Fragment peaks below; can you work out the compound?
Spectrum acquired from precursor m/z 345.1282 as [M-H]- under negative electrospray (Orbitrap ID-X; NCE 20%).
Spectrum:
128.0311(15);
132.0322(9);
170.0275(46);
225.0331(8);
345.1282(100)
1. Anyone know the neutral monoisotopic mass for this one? 346.1351
2. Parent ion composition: C18H21N2O3S-
3. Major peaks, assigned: 225.0331 C9H9N2O3S-, 170.0275 C7H8NO2S-
4. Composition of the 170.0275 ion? C7H8NO2S-
5. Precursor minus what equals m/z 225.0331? C9H12
6. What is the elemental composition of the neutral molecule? C18H22N2O3S
7. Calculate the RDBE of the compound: 9
8. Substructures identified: amide, sulfonamide, benzene ring
9. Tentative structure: CCC(C(=O)NCCc1ccc(S(N)(=O)=O)cc1)c1ccccc1
